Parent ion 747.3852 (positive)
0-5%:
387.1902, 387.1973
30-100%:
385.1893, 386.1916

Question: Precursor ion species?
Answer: [2M+Na]+
Question: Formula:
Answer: C23H26N2O2
Question: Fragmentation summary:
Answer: 385.1893 C23H26N2NaO2+
Question: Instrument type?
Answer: Bruker timsTOF Pro 2
Question: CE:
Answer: 20/40/60 eV combined
Question: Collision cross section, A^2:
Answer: 269.7
